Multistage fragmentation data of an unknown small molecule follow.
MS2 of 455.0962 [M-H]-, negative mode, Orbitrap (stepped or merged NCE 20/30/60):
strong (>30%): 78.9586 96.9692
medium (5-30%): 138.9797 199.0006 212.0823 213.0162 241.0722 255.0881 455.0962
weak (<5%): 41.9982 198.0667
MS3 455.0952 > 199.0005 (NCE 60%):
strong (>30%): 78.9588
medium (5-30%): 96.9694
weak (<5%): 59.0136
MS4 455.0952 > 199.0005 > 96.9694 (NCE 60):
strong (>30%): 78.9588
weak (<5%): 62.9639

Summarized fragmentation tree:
C17H20N4O9P- -(C13H12N4O2)-> C4H8O7P- -(C4H6O3)-> H2O4P-
{"formula": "C17H21N4O9P", "np_class": "Alkaloids; Pseudoalkaloids", "smiles": "Cc1cc2nc3c(=O)[nH]c(=O)nc-3n(CC(O)C(O)C(O)COP(=O)(O)O)c2cc1C", "name": "flavin mononucleotide", "reported_from": "Homo sapiens"}
